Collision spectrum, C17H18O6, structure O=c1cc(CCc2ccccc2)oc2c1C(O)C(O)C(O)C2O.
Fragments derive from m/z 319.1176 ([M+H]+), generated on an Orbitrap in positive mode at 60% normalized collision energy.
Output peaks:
91.054 = 1.000 [C7H7+]
95.049 = 0.035 [C6H7O+]
105.070 = 0.182 [C8H9+]
107.013 = 0.041 [C6H3O2+]
108.057 = 0.031 [C7H8O+]
129.070 = 0.067
136.052 = 0.111 [C8H8O2+]
164.047 = 0.489 [C9H8O3+]
192.042 = 0.043 [C10H8O4+]
227.107 = 0.063 [C15H15O2+]
255.102 = 0.049 [C16H15O3+]
